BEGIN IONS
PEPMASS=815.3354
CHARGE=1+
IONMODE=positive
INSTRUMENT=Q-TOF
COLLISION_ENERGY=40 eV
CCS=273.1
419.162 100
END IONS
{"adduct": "[2M+Na]+", "formula": "C19H28N2O5S"}
